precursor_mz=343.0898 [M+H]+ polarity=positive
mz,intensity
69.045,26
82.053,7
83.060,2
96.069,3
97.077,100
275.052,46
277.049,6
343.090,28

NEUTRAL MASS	342.0820
FORMULA	C13H18N4O3S2
SMILES	COc1ccsc1S(=O)(=O)N1CCN(C)C(c2ncc[nH]2)C1
INSTRUMENT	Bruker timsTOF Pro 2
COLLISION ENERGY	stepped 20/40/60 eV
CCS	171.2
